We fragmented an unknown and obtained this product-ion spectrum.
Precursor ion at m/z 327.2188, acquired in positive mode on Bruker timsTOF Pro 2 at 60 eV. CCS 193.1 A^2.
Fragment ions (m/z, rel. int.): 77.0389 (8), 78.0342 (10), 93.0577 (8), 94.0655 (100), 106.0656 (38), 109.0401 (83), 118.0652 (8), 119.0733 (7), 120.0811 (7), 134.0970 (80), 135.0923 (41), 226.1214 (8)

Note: [M+H]+ assumed; M = 327.2188 - 1.0073 = 326.2115 Da.
10 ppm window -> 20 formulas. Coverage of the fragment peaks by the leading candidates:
C16H27FN4O2 -0.9 ppm, 98%
C17H31N2O2P -2.4 ppm, 98%
C19H26N4O +2.6 ppm, 100%
C16H30N4OS -7.7 ppm, 98%
We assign C19H26N4O, which fits the MS/MS peaks best (+2.6 ppm; RDBE = 9).
Going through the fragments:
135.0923 C8H11N2+, loss of C11H16N2O
134.0970 C9H12N+, loss of C10H15N3O
118.0652 C8H8N+, loss of C11H19N3O
109.0401 C5H5N2O+, loss of C14H22N2
106.0656 C7H8N+, loss of C12H19N3O
94.0655 C6H8N+, loss of C13H19N3O
93.0577 C6H7N+, loss of C13H20N3O
78.0342 C5H4N+, loss of C14H23N3O
77.0389 C6H5+, loss of C13H22N4O
Which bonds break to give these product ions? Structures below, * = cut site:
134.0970 *C(C)(C)c1ccc(C)nc1
109.0401 *C(=O)c1cnn(*)c1C
94.0655 *c1ccc(C)nc1
93.0577 *c1ccc(C)nc1
So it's Cc1ccc(C(C)(C)NC(=O)c2cnn(C3CCCC3)c2C)cn1, which fits C19H26N4O.
